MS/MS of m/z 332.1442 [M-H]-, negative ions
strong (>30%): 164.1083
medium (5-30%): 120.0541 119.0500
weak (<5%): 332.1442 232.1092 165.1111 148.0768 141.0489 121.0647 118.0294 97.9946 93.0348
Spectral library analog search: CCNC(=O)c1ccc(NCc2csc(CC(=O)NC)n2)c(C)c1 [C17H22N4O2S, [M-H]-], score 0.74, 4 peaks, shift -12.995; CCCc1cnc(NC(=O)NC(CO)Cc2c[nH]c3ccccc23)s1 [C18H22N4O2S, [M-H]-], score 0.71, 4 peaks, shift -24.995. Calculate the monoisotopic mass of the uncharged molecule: 333.1511. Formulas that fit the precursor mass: C8H25FN7O2PS (+0.8 ppm), C17H23N3O2S (+1.1 ppm), C14H22ClF2N5 (-5.1 ppm), C10H26ClFN5O2P (+5.4 ppm); 46 CHNOPSFCl formulas within 10 ppm. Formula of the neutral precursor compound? C17H23N3O2S. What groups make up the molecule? phenol; urea; benzene ring; thiazole. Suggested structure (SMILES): CCN(C(=O)Nc1ncc(C(C)C)s1)C(C)c1cccc(O)c1. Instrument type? Bruker timsTOF Pro 2. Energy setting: stepped 20/40/60 eV. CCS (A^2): 186.9.
